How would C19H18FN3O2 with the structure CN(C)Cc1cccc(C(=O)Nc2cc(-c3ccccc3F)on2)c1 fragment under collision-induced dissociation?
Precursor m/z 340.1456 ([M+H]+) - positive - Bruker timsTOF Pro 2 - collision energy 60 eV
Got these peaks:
strong (above 30% of base peak): [265.078 [C16H10FN2O+]	77.039]
medium (5-30%): [104.050	91.055 [C7H7+]	90.047	119.050 [C8H7O+]	171.056	123.024	78.035	89.040]
weak (below 5%): [132.045	95.030 [C6H4F+]	183.060]
